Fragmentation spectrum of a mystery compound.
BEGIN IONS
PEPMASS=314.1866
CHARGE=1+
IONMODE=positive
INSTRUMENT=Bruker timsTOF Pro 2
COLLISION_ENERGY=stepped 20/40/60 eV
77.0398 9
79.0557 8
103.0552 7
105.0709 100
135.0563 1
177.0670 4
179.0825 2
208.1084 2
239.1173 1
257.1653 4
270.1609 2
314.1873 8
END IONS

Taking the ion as [M+H]+, the neutral mass is 314.1866 - 1.0073 = 313.1793 Da.
formula_candidates=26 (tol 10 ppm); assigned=C18H23N3O2; error=+0.9 ppm; rdbe=9
Fragment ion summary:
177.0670 C9H9N2O2+, loss of C9H15N
105.0709 C8H9+, loss of C10H15N3O2
103.0552 C8H7+, loss of C10H17N3O2
79.0557 C6H7+, loss of C12H17N3O2
77.0398 C6H5+, loss of C12H19N3O2; phenyl
Output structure Cc1cccc(CN(C)C(=O)c2n[nH]c3c2CC(C)OC3C)c1, formula C18H23N3O2.
